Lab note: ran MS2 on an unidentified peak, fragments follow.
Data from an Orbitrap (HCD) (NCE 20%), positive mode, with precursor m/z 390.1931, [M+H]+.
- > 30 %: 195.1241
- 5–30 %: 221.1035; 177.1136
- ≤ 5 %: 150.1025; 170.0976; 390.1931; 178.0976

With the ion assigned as [M+H]+, the free molecule has mass 390.1931 - 1.0073 = 389.1858.
Taking C19H24FN5O3 from the 38 candidates at 5 ppm (-1.3 ppm error, RDBE 10).
Fragment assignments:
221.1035 C10H13N4O2+, loss of C9H12FNO
195.1241 C9H15N4O+, loss of C10H10FNO2
177.1136 C9H13N4+, loss of C10H12FNO3
150.1025 C8H12N3+, loss of C11H13FN2O3
Which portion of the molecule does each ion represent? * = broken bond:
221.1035 *C(=O)NC1CCCN(c2ccn(C)n2)C1=O
195.1241 *NC1CCCN(c2ccn(C)n2)C1=O
All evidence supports C19H24FN5O3 with the connectivity Cn1ccc(N2CCCC(NC(=O)NC(CO)Cc3ccc(F)cc3)C2=O)n1.
